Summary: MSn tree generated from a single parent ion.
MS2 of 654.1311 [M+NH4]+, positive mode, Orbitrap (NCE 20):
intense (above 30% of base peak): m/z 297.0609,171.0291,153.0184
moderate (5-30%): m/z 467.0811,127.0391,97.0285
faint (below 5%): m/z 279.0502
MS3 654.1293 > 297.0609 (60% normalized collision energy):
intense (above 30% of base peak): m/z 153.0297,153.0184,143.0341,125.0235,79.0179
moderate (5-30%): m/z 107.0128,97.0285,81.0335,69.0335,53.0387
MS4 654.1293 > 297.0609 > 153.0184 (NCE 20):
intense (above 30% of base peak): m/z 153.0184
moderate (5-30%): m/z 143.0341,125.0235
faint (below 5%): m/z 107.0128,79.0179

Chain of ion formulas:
C27H28NO18+ -(C14H15NO10)-> C13H13O8+ -(C6H8O4)-> C7H5O4+
Q: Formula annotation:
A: C27H24O18
Q: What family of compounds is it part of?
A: Tannins
Q: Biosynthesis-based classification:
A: Shikimates and Phenylpropanoids / Phenolic acids (C6-C1) / Gallotannins
Q: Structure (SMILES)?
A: O=C(OCC1OC(OC(=O)c2cc(O)c(O)c(O)c2)C(O)C(OC(=O)c2cc(O)c(O)c(O)c2)C1O)c1cc(O)c(O)c(O)c1
Q: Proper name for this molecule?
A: 1,3,6-Tris-o-(3,4,5-trihydroxybenzoyl)hexopyranose
Q: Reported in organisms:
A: Euphorbia lunulata, Euphorbia fischeriana, Euphorbia fischeri
